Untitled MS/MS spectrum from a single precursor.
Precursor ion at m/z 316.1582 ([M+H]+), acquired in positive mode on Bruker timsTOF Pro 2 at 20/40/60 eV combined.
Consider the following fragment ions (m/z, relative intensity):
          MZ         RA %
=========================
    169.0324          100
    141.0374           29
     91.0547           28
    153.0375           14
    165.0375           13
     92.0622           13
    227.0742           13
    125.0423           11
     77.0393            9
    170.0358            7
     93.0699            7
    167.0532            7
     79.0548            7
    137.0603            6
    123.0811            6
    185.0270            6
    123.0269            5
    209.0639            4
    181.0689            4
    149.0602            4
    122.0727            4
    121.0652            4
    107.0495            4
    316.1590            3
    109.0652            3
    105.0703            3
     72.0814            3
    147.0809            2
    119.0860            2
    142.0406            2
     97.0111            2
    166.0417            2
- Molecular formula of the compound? C15H25NO4S
- Write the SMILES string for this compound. CCCOc1cc(C)c(C)cc1S(=O)(=O)NC(CC)CO
